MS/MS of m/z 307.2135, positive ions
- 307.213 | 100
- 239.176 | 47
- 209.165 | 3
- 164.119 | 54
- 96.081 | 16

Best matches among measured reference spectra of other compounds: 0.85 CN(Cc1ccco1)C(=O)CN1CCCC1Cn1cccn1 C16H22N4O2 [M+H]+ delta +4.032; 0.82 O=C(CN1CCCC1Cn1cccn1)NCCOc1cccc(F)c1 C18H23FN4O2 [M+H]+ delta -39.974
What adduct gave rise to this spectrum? [M+H]+
MolecularFormula: C16H26N4O2
Substructure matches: amide; tertiary amine; morpholine; pyrrolidine; pyrazole
Enter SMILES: N1(C(=O)CN2CCCC2Cn2cccn2)CC(C)OC(C)C1
Instrument: Bruker timsTOF Pro 2
Collision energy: 20 eV
Collision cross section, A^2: 175.8
